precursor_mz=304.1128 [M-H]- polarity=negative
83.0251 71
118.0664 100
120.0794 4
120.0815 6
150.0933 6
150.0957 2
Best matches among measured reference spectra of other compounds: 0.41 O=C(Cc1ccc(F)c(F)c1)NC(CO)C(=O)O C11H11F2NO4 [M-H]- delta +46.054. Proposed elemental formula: C15H19N3O2S. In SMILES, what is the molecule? COC(C)c1cccc(NCc2csc(NC(C)=O)n2)c1. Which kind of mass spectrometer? Bruker timsTOF Pro 2. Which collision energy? 60 eV. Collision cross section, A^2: 183.9.
